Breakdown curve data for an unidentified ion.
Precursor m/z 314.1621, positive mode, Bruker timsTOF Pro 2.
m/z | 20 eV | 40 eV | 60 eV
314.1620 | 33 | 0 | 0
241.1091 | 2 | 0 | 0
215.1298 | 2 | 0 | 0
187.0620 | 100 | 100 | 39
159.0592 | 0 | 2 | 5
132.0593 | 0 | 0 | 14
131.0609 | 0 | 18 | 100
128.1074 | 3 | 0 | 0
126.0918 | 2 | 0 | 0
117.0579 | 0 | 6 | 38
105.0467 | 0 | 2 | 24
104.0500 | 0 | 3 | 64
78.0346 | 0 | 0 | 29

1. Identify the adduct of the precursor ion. [M+H]+
2. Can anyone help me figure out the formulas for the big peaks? 187.0620 C9H7N4O+, 105.0467 C6H5N2+, 78.0346 C5H4N+
3. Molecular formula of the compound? C16H19N5O2
4. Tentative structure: C=C(C)CN(CC)C(=O)C(=O)Nc1c[nH]nc1-c1ccccn1
